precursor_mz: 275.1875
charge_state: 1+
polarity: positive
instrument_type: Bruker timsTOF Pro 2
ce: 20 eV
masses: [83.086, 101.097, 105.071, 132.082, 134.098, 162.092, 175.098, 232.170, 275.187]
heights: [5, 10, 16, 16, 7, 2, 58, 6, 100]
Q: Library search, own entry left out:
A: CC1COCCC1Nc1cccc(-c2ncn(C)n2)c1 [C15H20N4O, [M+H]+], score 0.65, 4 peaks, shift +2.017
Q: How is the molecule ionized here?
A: [M+H]+
Q: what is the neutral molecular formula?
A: C15H22N4O
Q: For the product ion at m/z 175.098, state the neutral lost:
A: C6H12O
Q: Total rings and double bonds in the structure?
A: 7
Q: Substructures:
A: alcohol; benzene ring
Q: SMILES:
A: Cc1ccc(Cc2nnn(CC(O)C(C)(C)C)n2)cc1
